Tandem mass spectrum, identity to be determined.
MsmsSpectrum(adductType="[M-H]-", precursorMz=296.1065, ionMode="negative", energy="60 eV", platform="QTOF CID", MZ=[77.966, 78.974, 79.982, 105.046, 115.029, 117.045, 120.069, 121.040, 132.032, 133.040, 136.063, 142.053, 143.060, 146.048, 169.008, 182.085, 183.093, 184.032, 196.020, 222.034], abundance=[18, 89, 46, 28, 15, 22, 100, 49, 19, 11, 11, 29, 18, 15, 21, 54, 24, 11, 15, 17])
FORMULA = C13H19N3O3S
SMILES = CNc1ccc(S(N)(=O)=O)cc1NC(=O)C1CC1(C)C
NAME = (1S)-2,2-dimethyl-N-[2-(methylamino)-5-sulfamoylphenyl]cyclopropane-1-carboxamide
